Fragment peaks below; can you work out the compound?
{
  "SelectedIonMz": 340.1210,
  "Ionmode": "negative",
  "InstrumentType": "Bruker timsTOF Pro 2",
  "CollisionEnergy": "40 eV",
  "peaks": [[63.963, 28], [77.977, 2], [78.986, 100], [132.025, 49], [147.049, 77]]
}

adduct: [M-H]-
neutral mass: 341.1272
precursor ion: C14H21F3NO3S-
fragments: 147.049 C6H11O2S-, 78.986 CH3O2S-, 63.963 O2S-
formula: C14H22F3NO3S
rdbe: 3
groups: amide, sulfone, trifluoromethyl
smiles: CS(=O)(=O)CC1(CC(=O)NC2CCCCC2C(F)(F)F)CC1
